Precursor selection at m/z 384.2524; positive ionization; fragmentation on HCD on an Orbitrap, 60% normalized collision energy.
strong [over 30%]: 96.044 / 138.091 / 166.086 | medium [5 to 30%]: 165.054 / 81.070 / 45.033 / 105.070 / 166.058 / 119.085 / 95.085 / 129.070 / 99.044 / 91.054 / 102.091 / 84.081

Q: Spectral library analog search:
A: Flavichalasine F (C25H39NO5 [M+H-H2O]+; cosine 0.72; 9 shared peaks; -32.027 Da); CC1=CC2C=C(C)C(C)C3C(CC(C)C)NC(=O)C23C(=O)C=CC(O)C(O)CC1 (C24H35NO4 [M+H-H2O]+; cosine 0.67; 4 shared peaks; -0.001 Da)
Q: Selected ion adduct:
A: [M+H-2H2O]+
Q: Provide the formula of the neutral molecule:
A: C24H37NO5
Q: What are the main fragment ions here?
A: 96.044 C5H6NO+; 84.081 C5H10N+; 81.070 C6H9+
Q: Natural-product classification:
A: Alkaloids > Pseudoalkaloids > Cytochalasan alkaloids
Q: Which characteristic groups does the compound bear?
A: lactam, ketone, alcohol
Q: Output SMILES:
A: CC1=CC2C=C(C)C(C)C3C(CC(C)C)NC(=O)C23C(=O)CC(O)C(O)C(O)CC1
Q: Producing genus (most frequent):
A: Aspergillus
